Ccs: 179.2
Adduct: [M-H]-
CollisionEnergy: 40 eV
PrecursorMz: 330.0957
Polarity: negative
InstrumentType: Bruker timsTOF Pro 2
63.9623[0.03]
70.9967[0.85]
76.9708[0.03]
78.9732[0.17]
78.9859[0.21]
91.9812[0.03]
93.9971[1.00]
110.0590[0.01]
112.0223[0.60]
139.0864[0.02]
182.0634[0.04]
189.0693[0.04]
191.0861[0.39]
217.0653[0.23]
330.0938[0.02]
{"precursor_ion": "C13H20N3O3S2-", "fragments": "217.0653 C8H13N2O3S-, 191.0861 C7H15N2O2S-, 112.0223 C5H6NS-, 93.9971 CH4NO2S-, 78.9859 CH3O2S-", "formula": "C13H21N3O3S2", "rdbe": "5", "groups": "amide; sulfonamide; piperidine; thiazole", "name": "N-{[1-(2,4-dimethyl-1,3-thiazole-5-carbonyl)piperidin-2-yl]methyl}methanesulfonamide", "smiles": "Cc1nc(C)c(C(=O)N2CCCCC2CNS(C)(=O)=O)s1"}
